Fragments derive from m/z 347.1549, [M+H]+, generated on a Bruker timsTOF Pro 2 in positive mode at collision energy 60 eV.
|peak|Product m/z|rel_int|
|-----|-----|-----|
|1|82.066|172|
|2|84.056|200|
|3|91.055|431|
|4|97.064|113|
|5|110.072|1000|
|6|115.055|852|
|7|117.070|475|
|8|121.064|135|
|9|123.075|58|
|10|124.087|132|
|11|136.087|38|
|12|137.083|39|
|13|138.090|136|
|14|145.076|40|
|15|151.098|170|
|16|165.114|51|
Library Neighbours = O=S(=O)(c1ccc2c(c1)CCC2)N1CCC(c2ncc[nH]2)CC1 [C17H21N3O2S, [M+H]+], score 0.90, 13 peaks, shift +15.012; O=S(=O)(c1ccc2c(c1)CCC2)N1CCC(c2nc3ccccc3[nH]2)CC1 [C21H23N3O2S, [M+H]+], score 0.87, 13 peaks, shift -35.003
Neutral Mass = 346.1463
Formula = C17H22N4O2S
Precursor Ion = C17H23N4O2S+
Fragments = 117.070 C9H9+, 115.055 C9H7+, 110.072 C5H8N3+
Rdbe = 9
Smiles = Cc1nc(C2CCN(S(=O)(=O)c3ccc4c(c3)CCC4)CC2)n[nH]1
Name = 1-(2,3-dihydro-1H-indene-5-sulfonyl)-4-(5-methyl-1H-1,2,4-triazol-3-yl)piperidine
